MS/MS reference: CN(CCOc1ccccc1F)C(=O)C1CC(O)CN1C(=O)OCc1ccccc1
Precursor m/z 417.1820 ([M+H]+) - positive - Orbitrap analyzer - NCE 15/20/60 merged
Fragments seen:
Small: 58.065 [C3H8N+] 65.038 [C5H5+] 86.060 [C4H8NO+] 170.098 [C9H13FNO+] 215.103 [C9H15N2O4+] 281.130 [C14H18FN2O3+] 309.124 [C15H18FN2O4+]
Medium: 260.145 373.192 [C21H26FN2O3+]
Large: 91.054 [C7H7+] 176.107 [C11H14NO+]
